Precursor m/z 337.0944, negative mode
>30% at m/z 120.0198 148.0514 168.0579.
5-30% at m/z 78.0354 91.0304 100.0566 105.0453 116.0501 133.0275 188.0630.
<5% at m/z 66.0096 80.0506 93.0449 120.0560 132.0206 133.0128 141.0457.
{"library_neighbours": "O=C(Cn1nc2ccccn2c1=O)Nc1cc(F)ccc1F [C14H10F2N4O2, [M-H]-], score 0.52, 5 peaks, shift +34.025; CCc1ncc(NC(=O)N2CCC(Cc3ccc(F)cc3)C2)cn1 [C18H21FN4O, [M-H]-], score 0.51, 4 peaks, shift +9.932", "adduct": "[M-H]-", "formula": "C15H16F2N4OS", "fragments": "100.0566 C5H7FN-, 91.0304 C5H3N2-, 78.0354 C5H4N-", "smiles": "O=C(Nc1nnc(Cc2ccccc2)s1)N1CCCC1C(F)F", "instrument": "Bruker timsTOF Pro 2", "collision_energy": "60 eV", "ccs": "183.4"}
